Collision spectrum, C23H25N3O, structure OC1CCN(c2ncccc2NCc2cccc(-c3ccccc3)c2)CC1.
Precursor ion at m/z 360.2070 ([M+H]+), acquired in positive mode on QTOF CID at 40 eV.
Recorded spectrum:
121.076,0.53 "C7H9N2+"
134.072,0.08 "C7H8N3+"
136.087,0.12 "C7H10N3+"
148.090,0.09
157.076,0.08 "C10H9N2+"
158.084,0.13 "C10H10N2+"
167.086,1.00 "C13H11+"
174.103,0.10 "C10H12N3+"
